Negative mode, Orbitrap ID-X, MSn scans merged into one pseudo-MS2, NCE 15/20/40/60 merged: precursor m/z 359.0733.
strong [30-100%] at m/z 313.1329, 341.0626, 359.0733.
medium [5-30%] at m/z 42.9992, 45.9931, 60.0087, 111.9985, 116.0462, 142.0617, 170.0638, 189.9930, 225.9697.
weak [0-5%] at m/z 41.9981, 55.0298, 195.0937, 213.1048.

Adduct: [M-H]-
Formula: C14H19BCl2N2O4
Smiles: CC(C)CC(NC(=O)CNC(=O)c1cc(Cl)ccc1Cl)B(O)O
Name: Ixazomib
